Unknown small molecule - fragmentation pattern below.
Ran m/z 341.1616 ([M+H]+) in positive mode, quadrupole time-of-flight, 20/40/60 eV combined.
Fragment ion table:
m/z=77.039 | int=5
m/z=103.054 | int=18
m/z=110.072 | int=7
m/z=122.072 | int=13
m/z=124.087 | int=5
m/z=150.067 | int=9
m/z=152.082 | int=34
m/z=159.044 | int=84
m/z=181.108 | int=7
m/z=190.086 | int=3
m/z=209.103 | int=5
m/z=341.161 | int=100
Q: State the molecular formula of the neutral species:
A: C18H20N4O3
Q: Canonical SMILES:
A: Cc1c(C(=O)N(C)CC2OCCC2c2ncn[nH]2)oc2ccccc12
Q: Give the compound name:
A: N,3-dimethyl-N-{[(2S,3S)-3-(1H-1,2,4-triazol-5-yl)oxolan-2-yl]methyl}-1-benzofuran-2-carboxamide
